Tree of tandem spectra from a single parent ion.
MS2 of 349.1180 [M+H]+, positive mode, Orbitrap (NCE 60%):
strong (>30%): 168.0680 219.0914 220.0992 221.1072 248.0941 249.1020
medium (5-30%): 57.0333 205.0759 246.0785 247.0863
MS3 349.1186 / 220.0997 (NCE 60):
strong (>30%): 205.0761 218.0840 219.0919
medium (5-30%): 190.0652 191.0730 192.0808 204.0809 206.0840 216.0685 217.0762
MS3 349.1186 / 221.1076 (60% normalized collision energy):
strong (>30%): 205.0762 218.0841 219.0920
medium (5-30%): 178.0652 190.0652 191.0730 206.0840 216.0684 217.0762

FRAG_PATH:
C20H17N2O4+, minus C5H5O4 gives C15H12N2+
C20H17N2O4+, minus C5H4O4 gives C15H13N2+
Write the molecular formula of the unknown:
C20H16N2O4
Which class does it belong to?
Alkaloids and derivatives > Camptothecins
Natural-product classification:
Alkaloids / Tryptophan alkaloids / Pyrroloquinoline alkaloids
Propose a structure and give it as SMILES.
CCC1(O)C(=O)OCc2c1cc1n(c2=O)Cc2cc3ccccc3nc2-1
Best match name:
camptothecin
Detected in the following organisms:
Camptotheca acuminata, Nothapodytes nimmoniana, Ophiorrhiza pumila, Ophiorrhiza liukiuensis and 7 more
